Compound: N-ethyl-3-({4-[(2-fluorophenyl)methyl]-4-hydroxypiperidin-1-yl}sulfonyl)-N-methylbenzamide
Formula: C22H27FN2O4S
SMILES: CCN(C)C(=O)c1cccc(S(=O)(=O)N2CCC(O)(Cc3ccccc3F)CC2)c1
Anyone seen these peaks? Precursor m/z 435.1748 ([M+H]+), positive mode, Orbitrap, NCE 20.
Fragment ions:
strong:
255.0798, 417.1637, 175.0919
weak:
243.0801, 147.0605
